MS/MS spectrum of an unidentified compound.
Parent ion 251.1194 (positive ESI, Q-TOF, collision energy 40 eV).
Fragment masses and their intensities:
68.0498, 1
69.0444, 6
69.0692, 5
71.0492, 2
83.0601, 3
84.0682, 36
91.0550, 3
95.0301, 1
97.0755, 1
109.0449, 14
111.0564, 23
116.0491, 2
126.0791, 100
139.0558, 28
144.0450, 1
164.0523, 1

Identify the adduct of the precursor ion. [M+H]+
Provide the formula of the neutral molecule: C13H15FN2O2
Molecular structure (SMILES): c1(COc2ccc(F)cc2C)nnc(C(C)C)o1
